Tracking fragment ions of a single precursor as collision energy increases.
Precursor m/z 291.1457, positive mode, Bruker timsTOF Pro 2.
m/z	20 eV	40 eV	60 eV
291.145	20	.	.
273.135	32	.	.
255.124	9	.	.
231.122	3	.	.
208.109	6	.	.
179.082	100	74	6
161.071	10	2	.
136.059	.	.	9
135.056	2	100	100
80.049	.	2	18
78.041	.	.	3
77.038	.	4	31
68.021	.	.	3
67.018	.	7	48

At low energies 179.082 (C9H11N2O2+) dominates the spectrum; 135.056 (C7H7N2O+) does so at high energies.
Q: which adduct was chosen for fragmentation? [M+H]+
What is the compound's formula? C14H18N4O3
Inferred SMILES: Cc1cc(CNC(=O)c2n[nH]c3c2CC(C)OC3C)no1
